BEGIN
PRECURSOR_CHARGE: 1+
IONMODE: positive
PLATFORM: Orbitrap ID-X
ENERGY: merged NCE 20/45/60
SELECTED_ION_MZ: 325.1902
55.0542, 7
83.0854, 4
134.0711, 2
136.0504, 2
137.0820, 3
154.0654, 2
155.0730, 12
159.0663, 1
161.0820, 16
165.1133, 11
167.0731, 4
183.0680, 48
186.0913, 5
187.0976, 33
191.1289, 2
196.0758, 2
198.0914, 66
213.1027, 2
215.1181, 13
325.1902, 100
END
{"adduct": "[M+H]+", "neutral_mass": "324.1838", "precursor_ion": "C20H25N2O2+", "fragments": "215.1181 C13H15N2O+; 198.0914 C13H12NO+; 186.0913 C12H12NO+; 183.0680 C12H9NO+; 167.0731 C12H9N+; 155.0730 C11H9N+; 83.0854 C6H11+; 55.0542 C4H7+", "formula": "C20H24N2O2", "rdbe": "10", "groups": "amide; methoxy; benzene ring; pyridine", "smiles": "COc1ccc(-c2ncccc2CNC(=O)CC2CCCC2)cc1", "name": "2-CYCLOPENTYL-N-{[2-(4-METHOXYPHENYL)PYRIDIN-3-YL]METHYL}ACETAMIDE"}
